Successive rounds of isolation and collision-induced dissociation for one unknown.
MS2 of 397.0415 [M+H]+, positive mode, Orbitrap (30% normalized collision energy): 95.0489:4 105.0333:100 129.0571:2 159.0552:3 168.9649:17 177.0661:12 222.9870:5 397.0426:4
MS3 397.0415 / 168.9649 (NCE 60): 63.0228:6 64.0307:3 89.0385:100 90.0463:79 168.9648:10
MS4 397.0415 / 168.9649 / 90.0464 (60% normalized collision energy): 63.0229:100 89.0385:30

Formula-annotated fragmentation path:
C17H14BrN6O+, minus C10H8N6O gives C7H6Br+, minus Br gives C7H6+
- Chemical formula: C17H13BrN6O
- Compound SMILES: Brc1ccccc1Cc1nnn(Cc2noc(-c3ccccc3)n2)n1
